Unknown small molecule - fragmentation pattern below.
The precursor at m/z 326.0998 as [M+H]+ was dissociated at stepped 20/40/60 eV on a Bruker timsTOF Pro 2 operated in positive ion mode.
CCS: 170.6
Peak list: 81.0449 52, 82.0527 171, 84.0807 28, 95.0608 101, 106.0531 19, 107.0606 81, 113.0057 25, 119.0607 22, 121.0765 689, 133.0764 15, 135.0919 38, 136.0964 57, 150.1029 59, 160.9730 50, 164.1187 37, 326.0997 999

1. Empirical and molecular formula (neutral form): C14H19N3O2S2
2. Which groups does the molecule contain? sulfonamide, thiophene, imidazole
3. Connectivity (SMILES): Cc1ccc(S(=O)(=O)N(C)CC2CCc3nccn3C2)s1
